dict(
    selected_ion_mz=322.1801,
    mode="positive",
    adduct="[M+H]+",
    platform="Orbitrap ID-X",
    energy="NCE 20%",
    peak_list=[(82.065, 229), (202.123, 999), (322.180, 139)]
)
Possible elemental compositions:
C21H23NO2 (-0.2 ppm), C11H21F2N7O2 (+1.1 ppm), C15H29Cl2N3 (-3.2 ppm); 14 CHNOPSFCl formulas within 5 ppm
Formula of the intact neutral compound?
C21H23NO2
Major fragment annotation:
202.123 C13H16NO+, 82.065 C5H8N+
Class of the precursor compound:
Organooxygen compounds
NPClassifier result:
Alkaloids; Lysine alkaloids
Inferred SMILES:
O=C(CC1CCCC(CC(=O)c2ccccc2)N1)c1ccccc1
Name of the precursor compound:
2-(6-phenacylpiperidin-2-yl)-1-phenylethanone
Usual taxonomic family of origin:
Campanulaceae
